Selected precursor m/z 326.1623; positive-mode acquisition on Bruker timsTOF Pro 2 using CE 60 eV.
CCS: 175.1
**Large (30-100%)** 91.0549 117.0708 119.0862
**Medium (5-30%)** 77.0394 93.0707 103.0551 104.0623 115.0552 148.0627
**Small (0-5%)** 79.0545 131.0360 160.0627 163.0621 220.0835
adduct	[M+H]+
formula	C17H19N5O2
fragments	119.0862 C9H11+, 117.0708 C9H9+, 91.0549 C7H7+
groups	ester, methoxy, benzene ring, pyrazole, pyrimidine
smiles	COC(=O)Cn1ncc2c(NCCc3cccc(C)c3)ncnc21
